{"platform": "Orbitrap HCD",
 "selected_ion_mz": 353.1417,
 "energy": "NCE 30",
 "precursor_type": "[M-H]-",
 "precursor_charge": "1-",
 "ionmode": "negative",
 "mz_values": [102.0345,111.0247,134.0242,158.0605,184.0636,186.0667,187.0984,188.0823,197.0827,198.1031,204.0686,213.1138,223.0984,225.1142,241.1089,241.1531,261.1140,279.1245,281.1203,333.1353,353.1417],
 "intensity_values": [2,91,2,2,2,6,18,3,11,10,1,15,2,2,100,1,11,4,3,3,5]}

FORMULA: C19H19FN4O2
SMILES: CCc1nc(-c2ccccc2NC(=O)C(C)Oc2ccccc2F)n[nH]1
